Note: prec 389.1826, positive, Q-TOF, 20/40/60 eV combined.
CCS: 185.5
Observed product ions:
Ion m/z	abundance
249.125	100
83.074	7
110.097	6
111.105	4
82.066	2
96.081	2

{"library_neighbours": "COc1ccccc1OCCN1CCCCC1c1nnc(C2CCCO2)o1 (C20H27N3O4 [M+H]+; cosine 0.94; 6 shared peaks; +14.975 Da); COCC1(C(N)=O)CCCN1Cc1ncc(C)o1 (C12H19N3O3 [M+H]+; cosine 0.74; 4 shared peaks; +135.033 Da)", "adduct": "[M+H]+", "formula": "C19H24N4O5", "smiles": "O=[N+]([O-])c1ccccc1OCCN1CCCCC1c1nnc(C2CCCO2)o1"}
